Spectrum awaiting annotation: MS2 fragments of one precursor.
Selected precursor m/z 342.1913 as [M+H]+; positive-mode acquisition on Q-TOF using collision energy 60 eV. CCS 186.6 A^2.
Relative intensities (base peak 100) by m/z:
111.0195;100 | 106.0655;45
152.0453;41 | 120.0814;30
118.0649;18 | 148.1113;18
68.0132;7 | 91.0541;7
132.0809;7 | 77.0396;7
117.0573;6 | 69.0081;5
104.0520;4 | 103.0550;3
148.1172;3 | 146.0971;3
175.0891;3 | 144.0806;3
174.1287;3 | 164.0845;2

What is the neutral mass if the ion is [M+H]+? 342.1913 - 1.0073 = 341.1840 Da.
Of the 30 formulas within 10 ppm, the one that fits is C18H23N5O2 (-3.4 ppm, RDBE 10).
Interpretation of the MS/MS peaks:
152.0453 C6H6N3O2+, loss of C12H18N2
148.1113 C10H14N+, loss of C8H10N4O2
132.0809 C9H10N+, loss of C9H14N4O2
120.0814 C8H10N+, loss of C10H14N4O2
118.0649 C8H8N+, loss of C10H16N4O2
106.0655 C7H8N+, loss of C11H16N4O2
91.0541 C7H7+, loss of C11H17N5O2
77.0396 C6H5+, loss of C12H19N5O2; phenyl
68.0132 C3H2NO+, loss of C15H22N4O
Each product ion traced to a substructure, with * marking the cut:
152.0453 *C(=O)Nc1cc(OC)ncn1
148.1113 *C(CC)CN(*)c1ccccc1
132.0809 *CCN(C*)c1ccccc1
77.0396 *c1ccccc1
Output: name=2-ethyl-N-(6-methoxypyrimidin-4-yl)-4-phenylpiperazine-1-carboxamide; formula=C18H23N5O2; smiles=CCC1CN(c2ccccc2)CCN1C(=O)Nc1cc(OC)ncn1
